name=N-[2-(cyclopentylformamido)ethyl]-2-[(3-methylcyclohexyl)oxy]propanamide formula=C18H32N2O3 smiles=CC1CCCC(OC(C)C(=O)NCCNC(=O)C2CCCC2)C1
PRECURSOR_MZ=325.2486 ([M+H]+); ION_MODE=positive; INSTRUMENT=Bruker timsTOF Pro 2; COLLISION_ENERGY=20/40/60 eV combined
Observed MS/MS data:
30-100% | 115.0870 [C5H11N2O+]; 116.0710 [C5H10NO2+]; 133.0975 [C5H13N2O2+]; 229.1552 [C11H21N2O3+]
5-30% | 69.0702 [C5H9+]; 97.0650 [C6H9O+]; 97.1015 [C7H13+]; 140.1074 [C8H14NO+]; 325.2485 [C18H33N2O3+]
0-5% | 72.0448 [C3H6NO+]; 97.0762 [C5H9N2+]; 98.0610 [C5H8NO+]; 139.1235 [C8H15N2+]; 157.1341 [C8H17N2O+]; 211.1440 [C11H19N2O2+]; 211.1812 [C12H23N2O+]; 212.1288 [C11H18NO3+]
CCS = 192.9
